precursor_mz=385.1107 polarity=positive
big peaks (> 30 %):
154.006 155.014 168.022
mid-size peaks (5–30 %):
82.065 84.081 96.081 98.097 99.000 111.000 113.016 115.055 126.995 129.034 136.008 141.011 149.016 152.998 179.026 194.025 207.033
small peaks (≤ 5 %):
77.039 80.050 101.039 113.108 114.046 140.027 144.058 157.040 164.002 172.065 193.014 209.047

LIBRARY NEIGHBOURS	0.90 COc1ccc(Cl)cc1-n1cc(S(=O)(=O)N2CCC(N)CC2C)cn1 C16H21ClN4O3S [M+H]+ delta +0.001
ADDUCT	[M+H]+
NEUTRAL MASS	384.1023
FORMULA	C16H21ClN4O3S
FRAGMENTS	168.022 C6H6N3OS+; 154.006 C5H4N3OS+; 141.011 C7H6ClO+; 126.995 C6H4ClO+; 98.097 C6H12N+; 96.081 C6H10N+; 84.081 C5H10N+; 82.065 C5H8N+
GROUPS	methoxy; secondary amine; sulfonamide; benzene ring; piperidine; pyrazole; aryl chloride
SMILES	COc1ccc(Cl)cc1-n1cc(S(=O)(=O)NCC2CCCNC2)cn1
INSTRUMENT	Bruker timsTOF Pro 2
COLLISION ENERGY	60 eV
CCS	197.5
